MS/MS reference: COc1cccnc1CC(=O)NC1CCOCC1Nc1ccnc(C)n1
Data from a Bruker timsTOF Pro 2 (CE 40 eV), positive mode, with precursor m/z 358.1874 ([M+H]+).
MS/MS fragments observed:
[92.050 / 31 | 110.073 / 12 | 150.056 / 100 | 162.104 / 10 | 164.083 / 7 | 168.114 / 9 | 174.104 / 9 | 192.114 / 46 | 209.141 / 76 | 235.120 / 42 | 340.177 / 7]
CCS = 189.1
